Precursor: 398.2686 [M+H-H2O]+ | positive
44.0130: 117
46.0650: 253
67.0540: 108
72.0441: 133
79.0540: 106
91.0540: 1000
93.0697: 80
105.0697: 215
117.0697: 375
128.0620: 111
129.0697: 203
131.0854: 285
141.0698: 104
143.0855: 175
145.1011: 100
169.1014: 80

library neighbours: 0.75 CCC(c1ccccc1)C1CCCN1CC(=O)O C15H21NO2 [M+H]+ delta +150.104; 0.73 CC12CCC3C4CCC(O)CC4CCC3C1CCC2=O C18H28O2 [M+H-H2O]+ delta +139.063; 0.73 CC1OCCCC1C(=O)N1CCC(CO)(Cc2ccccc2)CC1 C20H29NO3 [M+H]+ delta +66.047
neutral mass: 415.2723
formula: C25H37NO4
precursor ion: C25H36NO3+
fragments: 131.0854 C10H11+; 117.0697 C9H9+; 105.0697 C8H9+; 91.0540 C7H7+; 46.0650 C2H8N+
class: Eicosanoids
groups: amide, alcohol, benzene ring
smiles: CCNC(=O)CCCC=CCC1C(O)CC(O)C1C=CC(O)CCc1ccccc1
name: Bimatoprost
instrument: Orbitrap ID-X
collision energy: NCE 60%
